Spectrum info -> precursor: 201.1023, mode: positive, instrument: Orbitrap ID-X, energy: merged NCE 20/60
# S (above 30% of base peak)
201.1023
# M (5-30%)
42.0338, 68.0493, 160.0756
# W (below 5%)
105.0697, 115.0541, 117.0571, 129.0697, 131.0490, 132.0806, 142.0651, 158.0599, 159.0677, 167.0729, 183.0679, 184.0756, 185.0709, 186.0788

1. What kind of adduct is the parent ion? [M+H]+
2. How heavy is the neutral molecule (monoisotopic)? 200.0950
3. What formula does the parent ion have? C12H13N2O+
4. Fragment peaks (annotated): 160.0756 C10H10NO+; 68.0493 C4H6N+; 42.0338 C2H4N+
5. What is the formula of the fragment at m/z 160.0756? C10H10NO+
6. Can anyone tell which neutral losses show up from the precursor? C2H3N (acetonitrile) to 160.0756
7. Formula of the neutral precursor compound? C12H12N2O
8. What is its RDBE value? 8
9. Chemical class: Harmala alkaloids
10. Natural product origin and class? Alkaloids > Tryptophan alkaloids > Carboline alkaloids
11. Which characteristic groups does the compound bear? phenol; benzene ring; indole
12. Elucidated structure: c1c(O)ccc2c3c([nH]c12)C(C)=NCC3
13. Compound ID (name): harmalol
